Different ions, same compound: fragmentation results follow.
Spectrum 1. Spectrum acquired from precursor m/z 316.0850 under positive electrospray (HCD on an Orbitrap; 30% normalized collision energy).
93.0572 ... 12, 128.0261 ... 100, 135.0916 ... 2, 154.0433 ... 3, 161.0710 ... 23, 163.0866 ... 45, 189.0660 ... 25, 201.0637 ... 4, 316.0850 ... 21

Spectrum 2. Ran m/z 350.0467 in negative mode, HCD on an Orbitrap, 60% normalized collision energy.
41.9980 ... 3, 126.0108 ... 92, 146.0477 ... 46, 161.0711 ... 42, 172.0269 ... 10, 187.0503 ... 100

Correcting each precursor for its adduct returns 315.0777 from 316.0850 as [M+H]+, 315.0773 from 350.0467 as [M+Cl]-.
- Elemental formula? C16H14ClN3O2
- Fragment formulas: from the [M+H]+ precursor, 189.0660 C10H9N2O2+, 163.0866 C9H11N2O+, 161.0710 C9H9N2O+, 128.0261 C6H7ClN+, 93.0572 C6H7N+
- Proposed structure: CN1C(=O)Cc2cc(NC(=O)Nc3cccc(Cl)c3)ccc21
